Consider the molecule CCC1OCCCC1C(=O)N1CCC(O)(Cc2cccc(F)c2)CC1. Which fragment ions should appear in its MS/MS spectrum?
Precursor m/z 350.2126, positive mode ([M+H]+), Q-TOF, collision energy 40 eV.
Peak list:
95.0862 597 C7H11+
113.0969 193 C7H13O+
147.0615 349 C10H8F+
150.0725 288 C9H9FN+
163.0927 197 C11H12F+
175.0926 275 C12H12F+
192.1194 999 C12H15FN+
332.2027 149 C20H27FNO2+
Collision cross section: 184.9
